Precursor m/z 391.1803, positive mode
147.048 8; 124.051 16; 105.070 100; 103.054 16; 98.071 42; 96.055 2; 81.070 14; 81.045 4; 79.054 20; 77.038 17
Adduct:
[M+H]+
What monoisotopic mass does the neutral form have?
390.1726
What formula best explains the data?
C19H26N4O3S
Assign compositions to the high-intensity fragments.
105.070 C8H9+; 98.071 C4H8N3+; 79.054 C6H7+
Structure, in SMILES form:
Cc1cn(C(C)c2ccccc2)nc1NC(=O)NCC1CCS(=O)(=O)CC1
MS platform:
Bruker timsTOF Pro 2
CE:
60 eV
CCS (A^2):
196.8
